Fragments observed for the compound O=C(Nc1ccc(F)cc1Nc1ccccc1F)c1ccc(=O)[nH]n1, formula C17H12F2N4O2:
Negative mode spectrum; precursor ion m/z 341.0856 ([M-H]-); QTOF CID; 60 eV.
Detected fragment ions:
(95.0253,1000) | (225.0470,601) | (198.0597,493) | (248.0743,179) | (223.0679,163) | (177.0462,158) | (205.0411,72) | (197.0520,71) | (196.0431,65) | (159.0353,64) | (201.0464,55) | (160.0313,46) | (182.0427,42) | (212.0467,41) | (247.0684,39)
Collision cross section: 183.3
